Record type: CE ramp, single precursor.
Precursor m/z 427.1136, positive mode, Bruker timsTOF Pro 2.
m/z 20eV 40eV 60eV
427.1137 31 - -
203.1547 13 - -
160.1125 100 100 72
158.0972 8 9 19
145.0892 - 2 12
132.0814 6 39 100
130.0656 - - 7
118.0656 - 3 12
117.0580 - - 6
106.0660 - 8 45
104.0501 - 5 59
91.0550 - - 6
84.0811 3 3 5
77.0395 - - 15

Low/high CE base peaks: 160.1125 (C11H14N+) / 132.0814 (C9H10N+).
1. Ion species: [M+H]+
2. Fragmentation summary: 203.1547 C13H19N2+, 160.1125 C11H14N+, 158.0972 C11H12N+, 145.0892 C10H11N+, 132.0814 C9H10N+, 118.0656 C8H8N+, 106.0660 C7H8N+, 104.0501 C7H6N+
3. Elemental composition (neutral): C21H23BrN4O
4. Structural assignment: C(c1nc(-c2cccc(Br)c2)no1)N(C)C1CCN(c2ccccc2)CC1
